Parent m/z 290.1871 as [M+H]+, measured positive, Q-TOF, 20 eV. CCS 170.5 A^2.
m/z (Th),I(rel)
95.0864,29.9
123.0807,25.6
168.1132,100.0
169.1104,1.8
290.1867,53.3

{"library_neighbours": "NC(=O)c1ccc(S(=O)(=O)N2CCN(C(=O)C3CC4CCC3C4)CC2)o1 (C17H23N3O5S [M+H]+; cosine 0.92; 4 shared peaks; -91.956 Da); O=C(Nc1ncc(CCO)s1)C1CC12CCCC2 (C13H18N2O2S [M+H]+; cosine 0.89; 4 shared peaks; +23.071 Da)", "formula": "C16H23N3O2", "smiles": "Cc1noc(C2CCN(C(=O)C3CC4CCC3C4)CC2)n1"}
